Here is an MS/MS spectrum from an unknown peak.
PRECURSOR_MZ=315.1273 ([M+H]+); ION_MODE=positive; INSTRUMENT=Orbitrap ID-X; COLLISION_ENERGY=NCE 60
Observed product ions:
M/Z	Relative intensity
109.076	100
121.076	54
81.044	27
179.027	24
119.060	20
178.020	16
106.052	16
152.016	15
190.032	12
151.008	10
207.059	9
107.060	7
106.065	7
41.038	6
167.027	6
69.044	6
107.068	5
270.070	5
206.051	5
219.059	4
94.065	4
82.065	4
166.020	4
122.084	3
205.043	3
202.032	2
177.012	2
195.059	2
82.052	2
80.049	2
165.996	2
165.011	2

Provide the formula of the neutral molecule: C16H18N4OS. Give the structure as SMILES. CCOc1ccc2nc(N3CC(Cn4ccnc4)C3)sc2c1. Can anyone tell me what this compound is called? 6-ethoxy-2-{3-[(1H-imidazol-1-yl)methyl]azetidin-1-yl}-1,3-benzothiazole.
